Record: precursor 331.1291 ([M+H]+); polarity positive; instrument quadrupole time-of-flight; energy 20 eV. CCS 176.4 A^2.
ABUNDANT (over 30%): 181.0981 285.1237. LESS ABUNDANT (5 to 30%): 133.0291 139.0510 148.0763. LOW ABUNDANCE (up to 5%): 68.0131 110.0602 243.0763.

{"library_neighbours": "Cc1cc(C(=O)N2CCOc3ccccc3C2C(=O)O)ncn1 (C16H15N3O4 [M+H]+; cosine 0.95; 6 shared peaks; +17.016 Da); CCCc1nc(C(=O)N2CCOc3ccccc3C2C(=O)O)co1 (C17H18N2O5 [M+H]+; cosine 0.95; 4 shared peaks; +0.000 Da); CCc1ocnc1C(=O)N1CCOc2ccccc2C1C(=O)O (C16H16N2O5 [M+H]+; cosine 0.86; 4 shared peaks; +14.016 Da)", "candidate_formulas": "C17H18N2O5 (+0.8 ppm), C8H17F3N8OS (+6.1 ppm), C12H24FO7P (-7.7 ppm), C10H23N2O8P (+7.9 ppm), C13H19F5N2S (+8.8 ppm); 65 CHNOPSFCl formulas within 10 ppm", "formula": "C17H18N2O5", "neutral_losses": "CH2O2 (formic acid (or H2O + CO)) to 285.1237", "groups": "carboxylic acid; amide; benzene ring", "smiles": "C1(C(=O)O)c2ccccc2OCCN1C(=O)c1cc(C(C)C)no1", "name": "4-[3-(propan-2-yl)-1,2-oxazole-5-carbonyl]-2,3,4,5-tetrahydro-1,4-benzoxazepine-5-carboxylic acid"}
